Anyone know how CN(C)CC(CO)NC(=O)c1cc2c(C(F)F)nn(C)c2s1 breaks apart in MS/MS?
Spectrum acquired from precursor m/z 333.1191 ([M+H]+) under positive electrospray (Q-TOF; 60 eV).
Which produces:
**Intense [> 30 %]** 214.025, 215.009
**Moderate [5–30 %]** 66.034, 110.006, 136.010, 145.988, 187.015, 217.006
**Faint [≤ 5 %]** 102.016, 143.042, 167.008
CCS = 179.9
